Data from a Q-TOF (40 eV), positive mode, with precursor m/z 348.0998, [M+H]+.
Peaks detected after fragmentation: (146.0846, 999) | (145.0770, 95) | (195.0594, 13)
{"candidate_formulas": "C9H20ClFN5O4P (-0.1 ppm), C11H18ClN7O2S (-1.7 ppm), C13H21ClF3NO2S (-2.4 ppm), C14H16F3N3O2S (+2.9 ppm), C10H23FN3O3PS2 (+6.6 ppm); 91 CHNOPSFCl formulas within 10 ppm", "formula": "C14H16F3N3O2S", "smiles": "Cc1cccc2nc(CS(=O)C(C)C(=O)NCC(F)(F)F)cn12"}
